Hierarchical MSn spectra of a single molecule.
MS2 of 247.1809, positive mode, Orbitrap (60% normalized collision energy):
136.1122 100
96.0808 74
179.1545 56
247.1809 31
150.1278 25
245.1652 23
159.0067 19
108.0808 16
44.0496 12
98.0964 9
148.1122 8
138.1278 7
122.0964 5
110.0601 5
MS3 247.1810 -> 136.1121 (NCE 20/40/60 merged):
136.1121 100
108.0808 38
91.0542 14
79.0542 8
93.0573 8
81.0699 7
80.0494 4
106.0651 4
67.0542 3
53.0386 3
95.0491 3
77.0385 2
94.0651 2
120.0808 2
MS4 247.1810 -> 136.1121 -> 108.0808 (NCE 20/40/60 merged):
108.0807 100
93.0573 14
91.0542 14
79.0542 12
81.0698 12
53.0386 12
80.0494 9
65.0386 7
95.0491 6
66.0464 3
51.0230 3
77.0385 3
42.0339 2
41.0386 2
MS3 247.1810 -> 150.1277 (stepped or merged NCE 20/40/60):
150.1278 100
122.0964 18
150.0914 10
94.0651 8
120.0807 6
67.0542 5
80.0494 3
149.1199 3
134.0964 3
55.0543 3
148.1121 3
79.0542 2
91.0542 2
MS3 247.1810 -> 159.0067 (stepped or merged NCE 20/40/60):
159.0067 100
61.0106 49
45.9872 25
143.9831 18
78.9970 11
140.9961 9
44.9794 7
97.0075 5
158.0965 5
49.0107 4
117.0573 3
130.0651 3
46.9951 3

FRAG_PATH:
C15H23N2O+ -(C6H9NO)-> C9H14N+ -(C2H4)-> C7H10N+
C15H23N2O+ -(C5H7NO)-> C10H16N+
Question: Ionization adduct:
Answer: [M+H]+
Question: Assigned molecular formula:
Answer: C15H22N2O
Question: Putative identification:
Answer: Sophocarpine
Question: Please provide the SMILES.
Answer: C1CC2C3C(CCCN3C1)CN1C(=O)C=CCC21
Question: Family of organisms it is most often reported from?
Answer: Fabaceae
